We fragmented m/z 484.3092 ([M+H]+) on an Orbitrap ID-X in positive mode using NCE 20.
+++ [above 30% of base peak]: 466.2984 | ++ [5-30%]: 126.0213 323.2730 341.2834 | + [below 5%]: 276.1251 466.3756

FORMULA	C26H45NO5S
SMILES	CC(CCC(=O)NCCS(=O)(=O)O)C1CCC2C3CCC4CC(O)CCC4(C)C3CCC12C
NAME	Taurolithocholic acid
